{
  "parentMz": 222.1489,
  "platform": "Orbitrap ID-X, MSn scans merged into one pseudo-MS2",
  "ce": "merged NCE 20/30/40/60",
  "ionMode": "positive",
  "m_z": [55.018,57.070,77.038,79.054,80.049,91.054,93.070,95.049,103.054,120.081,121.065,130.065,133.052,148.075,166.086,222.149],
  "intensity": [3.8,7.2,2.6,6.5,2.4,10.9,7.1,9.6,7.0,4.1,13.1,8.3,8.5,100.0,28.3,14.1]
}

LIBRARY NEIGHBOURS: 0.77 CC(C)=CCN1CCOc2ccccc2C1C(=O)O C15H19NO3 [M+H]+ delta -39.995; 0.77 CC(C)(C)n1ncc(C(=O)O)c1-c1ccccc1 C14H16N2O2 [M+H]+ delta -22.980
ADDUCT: [M+H-H2O]+
CANDIDATE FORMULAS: C13H21NO3 (+0.2 ppm), C6H21N7OS (-2.7 ppm), C7H22N5O2P (+4.5 ppm), C10H22FNO4 (-4.6 ppm); 6 CHNOPSFCl formulas within 5 ppm
FORMULA: C13H21NO3
NEUTRAL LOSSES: C4H8 (butene) to 166.086
SMILES: c1cc(O)c(CO)cc1C(O)CNC(C)(C)C
NAME: Salbutamol
